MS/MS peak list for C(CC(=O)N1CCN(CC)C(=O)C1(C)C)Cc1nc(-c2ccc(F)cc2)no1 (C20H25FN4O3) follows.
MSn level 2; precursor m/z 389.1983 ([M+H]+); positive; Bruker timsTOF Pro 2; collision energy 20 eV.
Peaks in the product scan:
dominant: 233.0725 [C12H10FN2O2+] / 303.1623 [C16H20FN4O+] / 389.1985 [C20H26FN4O3+]. intermediate: 129.1395 [C7H17N2+] / 139.1239 [C8H15N2+] / 140.1077 [C8H14NO+] / 157.1347 [C8H17N2O+] / 167.1191 / 191.0624 [C10H8FN2O+] / 205.0782 [C11H10FN2O+] / 253.1551 / 276.1148 [C14H15FN3O2+] / 304.1568 / 361.2045 [C19H26FN4O2+]. minor: 137.0521 [C7H6FN2+] / 371.1883 [C20H24FN4O2+].
CCS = 194.6
